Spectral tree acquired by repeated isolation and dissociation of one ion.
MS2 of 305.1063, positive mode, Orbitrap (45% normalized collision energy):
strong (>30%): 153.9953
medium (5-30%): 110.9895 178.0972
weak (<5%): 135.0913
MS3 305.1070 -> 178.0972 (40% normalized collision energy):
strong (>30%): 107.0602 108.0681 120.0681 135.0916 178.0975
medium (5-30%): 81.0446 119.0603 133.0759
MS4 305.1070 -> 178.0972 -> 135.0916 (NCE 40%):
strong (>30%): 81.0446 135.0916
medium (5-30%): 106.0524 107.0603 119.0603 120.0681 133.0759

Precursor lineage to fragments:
C14H17N4O2S+ -(C5H5NOS)-> C9H12N3O+ -(CHNO)-> C8H11N2+
Adduct: [M+H]+
Formula: C14H16N4O2S
Smiles: NC(=O)c1ccc(C(=O)N2CCC(c3ncc[nH]3)CC2)s1
